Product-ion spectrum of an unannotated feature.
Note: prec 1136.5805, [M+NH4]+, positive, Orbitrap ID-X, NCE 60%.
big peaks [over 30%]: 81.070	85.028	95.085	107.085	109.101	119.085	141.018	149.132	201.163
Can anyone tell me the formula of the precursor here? C54H90NO24+. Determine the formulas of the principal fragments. 141.018 C6H5O4+; 85.028 C4H5O2+; 81.070 C6H9+. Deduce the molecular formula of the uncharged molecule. C54H86O24. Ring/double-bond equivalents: 12. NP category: Terpenoids; Triterpenoids. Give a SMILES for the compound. CC1(C)CCC2(C(=O)OC3OC(CO)C(O)C(O)C3O)CCC3(C)C(=CCC4C5(C)CCC(OC6OC(C(=O)O)C(OC7OC(CO)C(O)C(O)C7O)C(O)C6OC6OC(CO)C(O)C(O)C6O)C(C)(C)C5CCC43C)C2C1.
